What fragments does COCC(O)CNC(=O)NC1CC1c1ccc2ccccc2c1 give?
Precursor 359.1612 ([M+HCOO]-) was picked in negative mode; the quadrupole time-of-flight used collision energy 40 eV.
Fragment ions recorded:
98.0234 (12, C4H4NO2-), 115.0269 (100, C4H5NO3-), 130.0503 (81, C5H8NO3-), 135.0794 (19), 181.0833 (27), 317.1606 (13)
Ion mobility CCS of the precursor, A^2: 194.7
